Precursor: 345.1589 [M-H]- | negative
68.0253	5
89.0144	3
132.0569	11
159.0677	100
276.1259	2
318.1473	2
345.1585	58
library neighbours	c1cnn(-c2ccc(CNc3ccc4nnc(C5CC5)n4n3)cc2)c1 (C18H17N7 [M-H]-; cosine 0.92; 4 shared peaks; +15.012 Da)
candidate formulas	C18H18N8 (+2.1 ppm), C13H28ClFN2O5 (-2.6 ppm), C14H23FN4O5 (+2.7 ppm), C16H30Cl2F2O (+5.8 ppm), C15H30ClF2O2P (+6.3 ppm); 54 CHNOPSFCl formulas within 10 ppm
formula	C18H18N8
fragments	159.0677 C8H7N4-; 68.0253 C2H2N3-
groups	benzene ring
smiles	c1ncn(Cc2ccc(CNc3ccc4nnc(C5CC5)n4n3)cc2)n1
instrument	Bruker timsTOF Pro 2
collision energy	stepped 20/40/60 eV
ccs	192.9
